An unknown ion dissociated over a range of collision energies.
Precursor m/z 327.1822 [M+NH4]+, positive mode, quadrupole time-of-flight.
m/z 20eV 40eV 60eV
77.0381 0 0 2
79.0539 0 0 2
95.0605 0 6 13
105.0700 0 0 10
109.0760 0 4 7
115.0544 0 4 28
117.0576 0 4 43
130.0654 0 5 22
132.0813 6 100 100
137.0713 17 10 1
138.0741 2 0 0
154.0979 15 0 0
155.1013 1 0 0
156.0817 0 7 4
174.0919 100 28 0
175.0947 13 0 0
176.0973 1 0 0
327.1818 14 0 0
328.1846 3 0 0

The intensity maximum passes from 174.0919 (C11H12NO+) at low energy to 132.0813 (C9H10N+) at high energy.
Q: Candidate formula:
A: C18H19N3O2
Q: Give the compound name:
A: (2S)-1-[3-(dimethylamino)benzoyl]-2,3-dihydro-1H-indole-2-carboxamide
Q: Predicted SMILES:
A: CN(C)c1cccc(C(=O)N2c3ccccc3CC2C(N)=O)c1
